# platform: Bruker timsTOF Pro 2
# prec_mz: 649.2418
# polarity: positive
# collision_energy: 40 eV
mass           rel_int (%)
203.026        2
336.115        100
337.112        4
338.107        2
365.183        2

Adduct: [2M+Na]+
Formula: C17H19N3OS
Groups: urea; benzene ring; thiazole
Smiles: O=C(NCc1nc(C2CC2)cs1)NC1Cc2ccccc2C1
